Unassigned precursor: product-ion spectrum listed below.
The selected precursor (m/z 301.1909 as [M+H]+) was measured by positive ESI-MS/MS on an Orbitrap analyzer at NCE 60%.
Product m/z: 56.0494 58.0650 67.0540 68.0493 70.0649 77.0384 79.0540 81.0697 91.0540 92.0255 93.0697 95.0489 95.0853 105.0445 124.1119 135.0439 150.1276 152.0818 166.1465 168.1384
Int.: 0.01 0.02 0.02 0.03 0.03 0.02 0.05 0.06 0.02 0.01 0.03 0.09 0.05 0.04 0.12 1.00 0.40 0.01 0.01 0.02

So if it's [M+H]+, the molecule itself is 301.1909 - 1.0073 = 300.1836 Da.
A 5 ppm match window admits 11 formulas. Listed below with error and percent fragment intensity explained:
C18H24N2O2 -0.5 ppm, 99%
C11H24N8S -2.8 ppm, 44%
C15H25FN2O3 -4.3 ppm, 48%
C11H21FN8O +4.6 ppm, 51%
m/z 135.0439 -> C8H7O2+ (from C18H24N2O2); no match within C11H21FN8O.
The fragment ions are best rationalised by C18H24N2O2 (delta -0.5 ppm, RDBE 8).
Assigned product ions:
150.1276 C10H16N+, loss of C8H9NO2
135.0439 C8H7O2+, loss of C10H18N2; methylenedioxybenzyl or methoxybenzoyl
124.1119 C8H14N+, loss of C10H11NO2
105.0445 C6H5N2+, loss of C12H20O2
95.0853 C7H11+, loss of C11H14N2O2
95.0489 C6H7O+, loss of C12H18N2O
81.0697 C6H9+, loss of C12H16N2O2
79.0540 C6H7+, loss of C12H18N2O2
Confirmed: COc1ccccc1C(=O)N1CC(N2CC3CCCC3C2)C1 (C18H24N2O2).
